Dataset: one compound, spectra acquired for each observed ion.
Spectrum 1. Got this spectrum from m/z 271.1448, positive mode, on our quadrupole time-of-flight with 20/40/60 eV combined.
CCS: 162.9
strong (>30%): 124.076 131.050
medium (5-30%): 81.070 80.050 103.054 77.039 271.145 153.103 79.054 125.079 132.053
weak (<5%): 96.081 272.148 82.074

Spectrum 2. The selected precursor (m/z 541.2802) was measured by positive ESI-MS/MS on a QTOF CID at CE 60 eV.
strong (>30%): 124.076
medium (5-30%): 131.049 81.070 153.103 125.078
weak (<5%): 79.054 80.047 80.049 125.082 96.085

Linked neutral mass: 270.1375 from 271.1448 as [M+H]+, 270.1365 from 541.2802 as [2M+H]+
{"formula": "C16H18N2O2", "fragments": "from the [2M+H]+ precursor, 153.103 C8H13N2O+; 131.049 C9H7O+; 124.076 C7H10NO+; 81.070 C6H9+; 79.054 C6H7+", "smiles": "O=C(NCc1coc2ccccc12)N1CC2CCC1C2"}
